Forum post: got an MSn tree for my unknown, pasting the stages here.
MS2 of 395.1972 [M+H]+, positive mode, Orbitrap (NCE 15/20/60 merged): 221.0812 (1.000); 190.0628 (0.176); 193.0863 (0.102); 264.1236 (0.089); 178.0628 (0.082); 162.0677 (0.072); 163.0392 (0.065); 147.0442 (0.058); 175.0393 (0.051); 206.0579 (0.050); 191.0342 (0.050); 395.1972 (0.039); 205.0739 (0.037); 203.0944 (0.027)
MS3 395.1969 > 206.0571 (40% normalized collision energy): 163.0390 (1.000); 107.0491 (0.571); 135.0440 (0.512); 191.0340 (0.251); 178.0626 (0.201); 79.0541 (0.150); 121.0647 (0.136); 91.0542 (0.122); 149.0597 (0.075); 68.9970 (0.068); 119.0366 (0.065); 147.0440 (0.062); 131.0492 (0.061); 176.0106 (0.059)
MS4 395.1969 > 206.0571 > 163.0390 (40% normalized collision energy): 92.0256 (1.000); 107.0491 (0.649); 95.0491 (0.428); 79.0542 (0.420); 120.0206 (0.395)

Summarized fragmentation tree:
C23H27N2O4+ -(C12H17N2)-> C11H10O4+ -(C2H3O)-> C9H7O3+
Empirical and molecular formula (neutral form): C23H26N2O4. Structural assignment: C(Cn1c(C)cc2ccccc21)NC(=O)C=Cc1cc(OC)c(OC)c(OC)c1. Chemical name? TG4-155.
